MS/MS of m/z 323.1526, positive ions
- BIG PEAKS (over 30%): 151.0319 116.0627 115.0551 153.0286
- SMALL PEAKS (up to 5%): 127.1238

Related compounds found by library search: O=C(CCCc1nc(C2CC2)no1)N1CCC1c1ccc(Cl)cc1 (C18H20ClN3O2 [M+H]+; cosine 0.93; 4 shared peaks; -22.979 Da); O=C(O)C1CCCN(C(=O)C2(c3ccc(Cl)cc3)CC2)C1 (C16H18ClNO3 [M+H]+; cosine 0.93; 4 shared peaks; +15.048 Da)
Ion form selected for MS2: [M+H]+
Formulas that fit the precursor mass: C17H23ClN2O2 (+1.6 ppm), C12H23ClF4N2O (+5.6 ppm), C11H23F4N2O2P (+6.2 ppm), C10H17F3N8O (-7.5 ppm); 39 CHNOPSFCl formulas within 10 ppm
What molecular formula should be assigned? C17H23ClN2O2
Annotate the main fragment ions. 151.0319 C9H8Cl+, 116.0627 C9H8+, 115.0551 C9H7+
Translate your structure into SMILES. CC(O)CN1CCN(C(=O)C2(c3ccc(Cl)cc3)CC2)CC1
Name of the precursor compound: 1-{4-[1-(4-chlorophenyl)cyclopropanecarbonyl]piperazin-1-yl}propan-2-ol
Instrument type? Bruker timsTOF Pro 2
CE: 40 eV
CCS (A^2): 177.7
